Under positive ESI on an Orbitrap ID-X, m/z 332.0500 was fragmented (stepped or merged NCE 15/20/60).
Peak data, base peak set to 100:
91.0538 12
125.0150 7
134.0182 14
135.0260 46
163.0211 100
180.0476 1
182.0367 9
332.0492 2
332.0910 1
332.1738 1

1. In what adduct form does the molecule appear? [M+H]+
2. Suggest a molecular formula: C17H14ClNO2S
3. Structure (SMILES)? O=C(Cc1ccccc1Cl)NCc1cc(-c2ccoc2)cs1
